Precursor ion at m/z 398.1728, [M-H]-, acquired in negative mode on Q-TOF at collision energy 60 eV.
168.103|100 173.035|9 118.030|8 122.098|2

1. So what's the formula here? C21H25N3O5
2. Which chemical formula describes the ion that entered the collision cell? C21H24N3O5-
3. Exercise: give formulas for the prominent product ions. 173.035 C9H5N2O2-, 168.103 C9H14NO2-
4. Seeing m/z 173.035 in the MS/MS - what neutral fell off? C12H19NO3
5. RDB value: 11
6. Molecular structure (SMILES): COc1ccc(-c2noc(CCC(=O)N3C(C(=O)O)CC4CCCCC43)n2)cc1
